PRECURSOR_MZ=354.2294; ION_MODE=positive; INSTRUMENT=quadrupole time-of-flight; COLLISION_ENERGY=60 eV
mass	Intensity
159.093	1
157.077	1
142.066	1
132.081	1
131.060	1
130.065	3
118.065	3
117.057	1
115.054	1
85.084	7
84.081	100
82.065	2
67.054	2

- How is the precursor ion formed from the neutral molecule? [M+H]+
- Neutral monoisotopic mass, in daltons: 353.2216
- formula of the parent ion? C20H28N5O+
- What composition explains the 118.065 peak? C8H8N+
- Which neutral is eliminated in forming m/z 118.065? C12H20N4O
- Marker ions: 84.081 = tetrahydropyridinium (piperidine type)
- Composition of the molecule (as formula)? C20H27N5O
- RDB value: 10
- Which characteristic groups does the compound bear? amide; secondary amine; benzene ring; piperidine
- Structure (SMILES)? CC(C)(C)C1CN(C(=O)c2cn(C3CCCNC3)nn2)c2ccccc21
